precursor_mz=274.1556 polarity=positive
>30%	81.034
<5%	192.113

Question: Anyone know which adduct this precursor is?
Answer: [M+H]+
Question: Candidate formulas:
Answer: C8H19N9S (-0.3 ppm), C7H21ClFN7O (+1.1 ppm), C10H22F3N3S (-1.2 ppm), C15H19N3O2 (+2.2 ppm), C13H24NO3P (-3.9 ppm); 12 CHNOPSFCl formulas within 10 ppm
Question: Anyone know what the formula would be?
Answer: C15H19N3O2
Question: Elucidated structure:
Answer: Cc1cc(C(=O)N(Cc2ccco2)C2CCCC2)[nH]n1
Question: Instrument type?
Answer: Bruker timsTOF Pro 2
Question: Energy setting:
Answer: 20 eV
Question: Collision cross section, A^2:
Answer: 169.6
